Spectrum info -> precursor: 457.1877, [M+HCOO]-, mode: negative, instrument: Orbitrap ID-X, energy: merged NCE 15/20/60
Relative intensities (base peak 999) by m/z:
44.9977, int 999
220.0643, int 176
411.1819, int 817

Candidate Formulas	C17H25F5N4O2 (-0.7 ppm), C25H24N4O2 (-1.0 ppm), C15H30FN4O6P (+1.9 ppm), C18H29N4O5P (+4.7 ppm); 55 CHNOPSFCl formulas within 5 ppm
Formula	C25H24N4O2
Precursor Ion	C26H25N4O4-
Smiles	CC(C)Cn1c(=O)c(-c2ccc(C(=O)NCc3ccncc3)cc2)nc2ccccc21
Name	4-[4-(2-METHYLPROPYL)-3-OXO-3,4-DIHYDROQUINOXALIN-2-YL]-N-[(PYRIDIN-4-YL)METHYL]BENZAMIDE
